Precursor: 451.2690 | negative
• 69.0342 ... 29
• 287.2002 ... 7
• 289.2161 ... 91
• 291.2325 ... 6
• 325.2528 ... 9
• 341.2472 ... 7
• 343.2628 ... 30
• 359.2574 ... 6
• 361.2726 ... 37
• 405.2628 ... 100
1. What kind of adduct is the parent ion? [M+HCOO]-
2. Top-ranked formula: C24H38O5
3. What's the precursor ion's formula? C25H39O7-
4. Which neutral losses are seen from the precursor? CH2O2 (formic acid from the adduct) to 405.2628
5. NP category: Terpenoids / Steroids
6. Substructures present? carboxylic acid, ketone, alcohol, steroid-type tetracycle
7. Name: 7 alpha,12alpha-Dihydroxy-3-ketocholanic acid
8. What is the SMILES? CC(CCC(=O)O)C1CCC2C3C(O)CC4CC(=O)CCC4(C)C3CC(O)C12C
9. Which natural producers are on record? Pimelobacter simplex
10. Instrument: Orbitrap ID-X
11. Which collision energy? 60% (normalized)
